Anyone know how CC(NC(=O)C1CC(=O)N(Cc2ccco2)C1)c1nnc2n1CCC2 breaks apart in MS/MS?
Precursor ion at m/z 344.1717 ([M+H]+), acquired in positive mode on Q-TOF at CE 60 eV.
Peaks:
INTENSE (above 30% of base peak): 81.035 [C5H5O+] 110.072 [C5H8N3+] 136.088 [C7H10N3+]
MODERATE (5-30%): 108.056 [C5H6N3+]
FAINT (below 5%): 83.062 [C4H7N2+] 207.124 [C10H15N4O+] 247.119 [C12H15N4O2+]
